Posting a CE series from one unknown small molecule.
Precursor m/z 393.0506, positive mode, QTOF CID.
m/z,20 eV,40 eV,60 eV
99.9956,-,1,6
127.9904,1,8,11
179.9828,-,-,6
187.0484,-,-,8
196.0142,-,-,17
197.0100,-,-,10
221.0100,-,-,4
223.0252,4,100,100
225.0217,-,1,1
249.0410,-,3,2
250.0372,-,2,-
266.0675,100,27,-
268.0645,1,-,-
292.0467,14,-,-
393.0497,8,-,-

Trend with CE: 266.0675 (C10H12ClF3N3+) dominant early, 223.0252 (C8H7ClF3N2+) dominant late.
Which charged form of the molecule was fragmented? [M+H]+. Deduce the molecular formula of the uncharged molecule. C15H13Cl2F3N4O. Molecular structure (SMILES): c1(C(F)(F)F)cnc(N2CCN(C(=O)c3cc(Cl)c[nH]3)CC2)c(Cl)c1. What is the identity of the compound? 1-(4-chloro-1H-pyrrole-2-carbonyl)-4-[3-chloro-5-(trifluoromethyl)pyridin-2-yl]piperazine.
